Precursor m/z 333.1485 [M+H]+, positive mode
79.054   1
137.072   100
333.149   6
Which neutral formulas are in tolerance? C17H21ClN4O (+2.5 ppm), C11H22F2N2O7 (+5.2 ppm), C17H26F2S2 (-9.6 ppm); 58 CHNOPSFCl formulas within 10 ppm
Formula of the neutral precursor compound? C17H21ClN4O
Fragment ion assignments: 137.072 C7H9N2O+
Which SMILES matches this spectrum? Cc1nn(C)c(C)c1C(=O)NC1CCN(c2ccc(Cl)cc2)C1
Instrument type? Bruker timsTOF Pro 2
CE: 20/40/60 eV combined
CCS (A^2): 182.8
